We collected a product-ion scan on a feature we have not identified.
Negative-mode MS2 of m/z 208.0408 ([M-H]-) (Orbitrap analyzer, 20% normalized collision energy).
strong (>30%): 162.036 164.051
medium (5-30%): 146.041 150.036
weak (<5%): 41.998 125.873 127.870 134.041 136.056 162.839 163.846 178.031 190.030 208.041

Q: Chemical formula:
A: C10H8FNO3
Q: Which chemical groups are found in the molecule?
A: carboxylic acid; lactam; benzene ring; aryl fluoride
Q: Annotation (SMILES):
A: O=C1CC(C(=O)O)c2ccc(F)cc2N1
